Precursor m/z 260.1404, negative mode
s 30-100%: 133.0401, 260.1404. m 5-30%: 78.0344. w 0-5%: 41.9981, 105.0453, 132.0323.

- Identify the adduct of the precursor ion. [M-H]-
- Molecular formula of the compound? C14H19N3O2
- Predicted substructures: amide; nitrile; pyridine
- Resolved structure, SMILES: Cc1cc(C#N)c(=O)[nH]c1C(=O)NCCCC(C)C
- Instrument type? Orbitrap ID-X
- Energy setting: stepped or merged NCE 20/30/60
